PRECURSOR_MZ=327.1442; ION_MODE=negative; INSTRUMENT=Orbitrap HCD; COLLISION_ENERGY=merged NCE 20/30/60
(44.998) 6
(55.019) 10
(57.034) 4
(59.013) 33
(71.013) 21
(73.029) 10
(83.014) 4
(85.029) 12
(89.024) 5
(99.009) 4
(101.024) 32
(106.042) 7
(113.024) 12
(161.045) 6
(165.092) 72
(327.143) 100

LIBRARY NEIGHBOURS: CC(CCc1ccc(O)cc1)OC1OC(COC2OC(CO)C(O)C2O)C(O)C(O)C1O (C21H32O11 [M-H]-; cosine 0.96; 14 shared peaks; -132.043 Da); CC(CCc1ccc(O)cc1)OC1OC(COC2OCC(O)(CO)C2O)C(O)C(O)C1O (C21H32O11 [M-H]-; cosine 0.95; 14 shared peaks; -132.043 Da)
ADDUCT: [M-H]-
CANDIDATE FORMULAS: C11H25ClN4O5 (+0.4 ppm), C10H17FN10O2 (-1.6 ppm), C16H24O7 (-2.2 ppm), C14H30Cl2N2S (+2.4 ppm), C13H24F3N2O2P (-3.9 ppm); 24 CHNOPSFCl formulas within 5 ppm
FORMULA: C16H24O7
CLASS: Carbohydrates and carbohydrate conjugates
SMILES: c1(CCC(C)O)ccc(OC2OC(CO)C(O)C(O)C2O)cc1
